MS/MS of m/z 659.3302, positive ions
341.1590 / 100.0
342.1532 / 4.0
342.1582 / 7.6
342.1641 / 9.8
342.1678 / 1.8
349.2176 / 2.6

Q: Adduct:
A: [2M+Na]+
Q: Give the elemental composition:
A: C16H22N4O3
Q: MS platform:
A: Bruker timsTOF Pro 2
Q: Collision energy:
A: 20 eV
Q: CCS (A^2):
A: 254.7
